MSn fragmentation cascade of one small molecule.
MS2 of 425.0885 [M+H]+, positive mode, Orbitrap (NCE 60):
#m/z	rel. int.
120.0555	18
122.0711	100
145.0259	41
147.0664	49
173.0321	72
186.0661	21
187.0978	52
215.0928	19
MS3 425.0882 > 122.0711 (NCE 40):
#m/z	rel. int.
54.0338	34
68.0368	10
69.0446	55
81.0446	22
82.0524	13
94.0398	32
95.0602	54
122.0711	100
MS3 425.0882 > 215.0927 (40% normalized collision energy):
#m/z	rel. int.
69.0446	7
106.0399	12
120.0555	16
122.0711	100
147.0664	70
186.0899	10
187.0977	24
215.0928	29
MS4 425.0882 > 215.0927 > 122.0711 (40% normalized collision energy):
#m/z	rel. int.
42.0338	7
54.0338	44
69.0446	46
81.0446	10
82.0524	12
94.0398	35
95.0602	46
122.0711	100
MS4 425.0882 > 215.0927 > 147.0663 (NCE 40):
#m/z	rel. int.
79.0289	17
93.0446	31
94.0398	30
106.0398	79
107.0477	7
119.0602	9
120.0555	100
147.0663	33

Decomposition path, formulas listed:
C18H16F3N4O3S+ -(C12H8F3NO3S)-> C6H8N3+
C18H16F3N4O3S+ -(C7H5F3O2S)-> C11H11N4O+ -(C5H3NO)-> C6H8N3+
C18H16F3N4O3S+ -(C7H5F3O2S)-> C11H11N4O+ -(C4H4O)-> C7H7N4+
What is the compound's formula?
C18H15F3N4O3S
Structure, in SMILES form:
FC(F)(F)c1ccc(S(=O)(=O)NCCn2ccn3nc(-c4ccco4)cc23)cc1
